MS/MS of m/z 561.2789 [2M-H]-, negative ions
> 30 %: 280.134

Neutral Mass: 281.1427
Formula: C15H20FNO3
Precursor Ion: C30H39F2N2O6-
Instrument: Bruker timsTOF Pro 2
Collision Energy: 20 eV
Ccs: 228.7
